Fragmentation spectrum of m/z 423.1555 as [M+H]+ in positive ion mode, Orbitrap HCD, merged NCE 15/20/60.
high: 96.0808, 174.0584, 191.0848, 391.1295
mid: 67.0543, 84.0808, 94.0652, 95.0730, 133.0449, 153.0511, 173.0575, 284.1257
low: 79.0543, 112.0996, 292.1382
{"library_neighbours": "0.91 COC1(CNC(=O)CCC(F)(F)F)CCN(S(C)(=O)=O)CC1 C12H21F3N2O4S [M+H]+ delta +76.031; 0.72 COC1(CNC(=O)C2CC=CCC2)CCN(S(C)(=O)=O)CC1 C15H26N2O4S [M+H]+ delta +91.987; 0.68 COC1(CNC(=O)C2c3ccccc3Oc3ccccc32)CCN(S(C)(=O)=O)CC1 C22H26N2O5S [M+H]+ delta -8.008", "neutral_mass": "422.1487", "formula": "C18H25F3N2O4S", "fragments": "391.1295 C17H22F3N2O3S+, 191.0848 C7H15N2O2S+, 174.0584 C7H12NO2S+, 96.0808 C6H10N+, 94.0652 C6H8N+", "smiles": "COC1(CNC(=O)CCc2ccc(C(F)(F)F)cc2)CCN(S(C)(=O)=O)CC1"}
